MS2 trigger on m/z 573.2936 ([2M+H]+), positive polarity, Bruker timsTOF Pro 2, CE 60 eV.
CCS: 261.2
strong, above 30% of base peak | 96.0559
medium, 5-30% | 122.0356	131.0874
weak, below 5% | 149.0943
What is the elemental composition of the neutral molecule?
C15H18N4O2
Identify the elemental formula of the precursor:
C30H37N8O4+
Sum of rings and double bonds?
9
Report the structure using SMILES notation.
c1nnccc1NC(=O)NC(CCCO)c1ccccc1
